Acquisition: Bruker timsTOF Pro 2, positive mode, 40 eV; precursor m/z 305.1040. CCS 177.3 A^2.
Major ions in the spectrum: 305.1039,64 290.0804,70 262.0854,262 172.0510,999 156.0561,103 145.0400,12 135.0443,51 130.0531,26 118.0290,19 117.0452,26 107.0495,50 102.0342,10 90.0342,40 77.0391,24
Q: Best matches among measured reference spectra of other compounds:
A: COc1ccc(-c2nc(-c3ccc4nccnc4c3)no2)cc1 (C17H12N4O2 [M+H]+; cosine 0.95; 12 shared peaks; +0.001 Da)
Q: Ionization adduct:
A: [M+H]+
Q: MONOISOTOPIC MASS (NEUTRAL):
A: 304.0960
Q: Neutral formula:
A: C17H12N4O2
Q: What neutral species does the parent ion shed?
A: CH3 (a methyl radical) to 290.0804
Q: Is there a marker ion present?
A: 77.0391 = phenyl
Q: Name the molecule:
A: 6-[5-(3-methoxyphenyl)-1,2,4-oxadiazol-3-yl]quinoxaline
Q: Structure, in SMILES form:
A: COc1cccc(-c2nc(-c3ccc4nccnc4c3)no2)c1
